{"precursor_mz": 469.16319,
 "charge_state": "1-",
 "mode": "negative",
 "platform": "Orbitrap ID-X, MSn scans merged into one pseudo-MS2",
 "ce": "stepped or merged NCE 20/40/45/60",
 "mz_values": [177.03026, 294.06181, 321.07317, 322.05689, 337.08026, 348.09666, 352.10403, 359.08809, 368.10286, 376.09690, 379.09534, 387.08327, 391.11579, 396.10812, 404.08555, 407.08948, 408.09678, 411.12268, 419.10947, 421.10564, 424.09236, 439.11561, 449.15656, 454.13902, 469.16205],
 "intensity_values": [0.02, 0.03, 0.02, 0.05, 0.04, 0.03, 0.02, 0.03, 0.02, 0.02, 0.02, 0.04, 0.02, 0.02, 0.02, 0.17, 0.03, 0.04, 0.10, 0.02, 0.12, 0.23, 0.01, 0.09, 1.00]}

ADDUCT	[M-H]-
FORMULA	C22H23FN6O5
GROUPS	lactam; methoxy; aniline nitrogen; benzene ring; pyridine; pyrimidine; aryl fluoride
SMILES	COc1cc(Nc2ncc(F)c(Nc3ccc4c(n3)NC(=O)C(C)(C)O4)n2)cc(OC)c1OC
